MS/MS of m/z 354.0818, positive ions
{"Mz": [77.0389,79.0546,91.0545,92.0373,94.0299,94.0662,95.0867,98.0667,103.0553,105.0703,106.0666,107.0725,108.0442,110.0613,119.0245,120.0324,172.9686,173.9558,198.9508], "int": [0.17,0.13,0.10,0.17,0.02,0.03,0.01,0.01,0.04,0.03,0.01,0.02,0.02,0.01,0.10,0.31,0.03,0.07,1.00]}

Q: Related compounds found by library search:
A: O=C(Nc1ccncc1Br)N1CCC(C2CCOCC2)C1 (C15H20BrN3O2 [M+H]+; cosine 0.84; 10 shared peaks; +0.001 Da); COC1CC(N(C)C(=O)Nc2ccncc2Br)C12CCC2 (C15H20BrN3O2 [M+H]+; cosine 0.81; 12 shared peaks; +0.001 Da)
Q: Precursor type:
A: [M+H]+
Q: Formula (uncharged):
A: C15H20BrN3O2
Q: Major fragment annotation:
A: 198.9508 C6H4BrN2O+, 120.0324 C6H4N2O+, 119.0245 C6H3N2O+, 103.0553 C8H7+, 92.0373 C5H4N2+, 91.0545 C7H7+, 79.0546 C6H7+, 77.0389 C6H5+
Q: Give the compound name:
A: N-(3-bromopyridin-4-yl)-3-cyclobutyl-3-(methoxymethyl)azetidine-1-carboxamide
Q: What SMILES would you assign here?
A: C1(COC)(C2CCC2)CN(C(=O)Nc2ccncc2Br)C1
Q: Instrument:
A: Bruker timsTOF Pro 2
Q: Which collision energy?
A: 60 eV
Q: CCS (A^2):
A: 179.3
